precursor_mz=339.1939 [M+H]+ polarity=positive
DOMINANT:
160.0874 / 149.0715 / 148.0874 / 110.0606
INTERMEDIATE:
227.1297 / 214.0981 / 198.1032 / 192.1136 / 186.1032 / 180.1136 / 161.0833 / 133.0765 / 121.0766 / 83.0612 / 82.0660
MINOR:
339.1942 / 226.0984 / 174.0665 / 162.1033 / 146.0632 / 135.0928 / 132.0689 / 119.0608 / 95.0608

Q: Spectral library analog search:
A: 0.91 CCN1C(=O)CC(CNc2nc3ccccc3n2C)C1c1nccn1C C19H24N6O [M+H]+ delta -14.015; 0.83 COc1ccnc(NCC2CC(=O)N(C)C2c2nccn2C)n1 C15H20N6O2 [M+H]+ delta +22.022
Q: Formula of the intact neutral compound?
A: C18H22N6O
Q: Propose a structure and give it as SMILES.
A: CN1C(=O)CC(CNc2nc3ccccc3n2C)C1c1nccn1C
Q: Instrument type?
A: Bruker timsTOF Pro 2
Q: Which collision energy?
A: 40 eV
Q: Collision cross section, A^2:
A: 182.3
